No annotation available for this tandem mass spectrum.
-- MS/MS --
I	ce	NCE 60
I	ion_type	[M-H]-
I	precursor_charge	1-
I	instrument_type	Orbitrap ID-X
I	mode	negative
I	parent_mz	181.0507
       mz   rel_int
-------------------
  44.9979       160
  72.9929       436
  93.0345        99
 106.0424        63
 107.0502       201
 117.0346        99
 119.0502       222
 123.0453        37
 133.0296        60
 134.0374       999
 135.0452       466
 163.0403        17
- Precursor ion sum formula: C9H9O4-
- Note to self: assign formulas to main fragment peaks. 135.0452 C8H7O2-, 119.0502 C8H7O-, 107.0502 C7H7O-, 72.9929 C2HO3-, 44.9979 CHO2-
- Observed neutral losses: CH2O2 (formic acid (or H2O + CO)) to 135.0452
- What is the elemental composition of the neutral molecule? C9H10O4
- Compute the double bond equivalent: 5
- Groups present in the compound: carboxylic acid, phenol, alcohol, benzene ring
- Connectivity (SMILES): O=C(O)C(O)Cc1ccc(O)cc1
- Exam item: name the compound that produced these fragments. (+-)-3-(4-Hydroxyphenyl)lactic acid
